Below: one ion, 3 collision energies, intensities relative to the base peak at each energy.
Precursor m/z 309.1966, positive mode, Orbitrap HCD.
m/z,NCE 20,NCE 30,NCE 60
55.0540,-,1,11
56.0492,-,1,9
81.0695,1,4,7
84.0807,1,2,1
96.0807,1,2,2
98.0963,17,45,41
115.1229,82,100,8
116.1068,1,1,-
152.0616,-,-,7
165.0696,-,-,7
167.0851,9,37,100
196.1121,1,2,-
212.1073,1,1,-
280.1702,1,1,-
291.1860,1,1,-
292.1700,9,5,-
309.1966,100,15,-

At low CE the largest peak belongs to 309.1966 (C20H25N2O+); by high CE, 167.0851 (C13H11+) is largest.
Ionized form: [M+H]+. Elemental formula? C20H24N2O. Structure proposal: CC1CC(CN)CN1C(=O)Cc1ccc(-c2ccccc2)cc1.
